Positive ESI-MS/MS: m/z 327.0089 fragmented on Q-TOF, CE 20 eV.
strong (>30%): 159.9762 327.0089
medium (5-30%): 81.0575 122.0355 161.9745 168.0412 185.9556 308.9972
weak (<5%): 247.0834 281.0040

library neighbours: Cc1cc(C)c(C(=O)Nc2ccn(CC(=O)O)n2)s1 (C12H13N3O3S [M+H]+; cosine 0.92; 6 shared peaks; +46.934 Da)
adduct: [M+H]+
neutral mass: 326.0015
formula: C11H11BrN4O3
precursor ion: C11H12BrN4O3+
fragments: 308.9972 C11H10BrN4O2+, 168.0412 C6H6N3O3+, 159.9762 C5H7BrN+
smiles: Cn1cc(Br)cc1C(=O)Nc1ccn(CC(=O)O)n1
